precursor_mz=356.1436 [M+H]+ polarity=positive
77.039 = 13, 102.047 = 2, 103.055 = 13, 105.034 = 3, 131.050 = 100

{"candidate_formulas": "C16H22FN3O3S (-0.8 ppm), C19H21N3O2S (+2.5 ppm), C14H21F4N3OS (+6.1 ppm), C18H20F3NO3 (-9.0 ppm), C13H26NO8P (-9.2 ppm); 72 CHNOPSFCl formulas within 10 ppm", "formula": "C19H21N3O2S", "diagnostic_ions": "77.039 = phenyl", "smiles": "N(C(C)=O)C1(c2nc(C)cs2)CCN(Cc2cc3ccccc3o2)C1", "name": "N-{1-[(1-benzofuran-2-yl)methyl]-3-(4-methyl-1,3-thiazol-2-yl)pyrrolidin-3-yl}acetamide", "instrument": "Bruker timsTOF Pro 2", "collision_energy": "60 eV", "ccs": "186.6"}
